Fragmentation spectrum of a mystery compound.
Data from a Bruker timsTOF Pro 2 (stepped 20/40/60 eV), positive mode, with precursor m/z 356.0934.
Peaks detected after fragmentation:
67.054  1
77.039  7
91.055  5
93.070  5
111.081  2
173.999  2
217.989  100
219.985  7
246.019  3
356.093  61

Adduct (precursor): [M+Na]+
Formula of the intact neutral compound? C17H19NO4S
Translate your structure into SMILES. CCOC1CC(OC(=O)c2csc(-c3ccco3)n2)C12CCC2
